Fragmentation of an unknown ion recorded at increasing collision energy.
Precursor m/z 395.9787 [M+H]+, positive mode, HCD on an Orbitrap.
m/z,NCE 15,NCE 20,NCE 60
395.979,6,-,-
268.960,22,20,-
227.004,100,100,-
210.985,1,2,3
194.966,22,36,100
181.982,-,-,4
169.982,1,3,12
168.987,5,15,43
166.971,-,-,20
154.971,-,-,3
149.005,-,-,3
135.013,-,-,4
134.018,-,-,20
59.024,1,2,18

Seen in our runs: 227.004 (C9H8ClN2OS+) tops the low-energy scan, 194.966 (C9H4ClOS+) tops the high-energy scan.
1. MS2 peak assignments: 268.960 C10H6ClN2OS2+, 227.004 C9H8ClN2OS+, 194.966 C9H4ClOS+, 169.982 C7H5ClNS+, 168.987 C8H6ClS+, 166.971 C8H4ClS+, 134.018 C8H6S+, 59.024 CH3N2O+
2. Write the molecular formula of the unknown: C16H11Cl2N3OS2
3. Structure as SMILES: O=C(NNC(=S)Nc1ccc(Cl)cc1)c1sc2ccccc2c1Cl
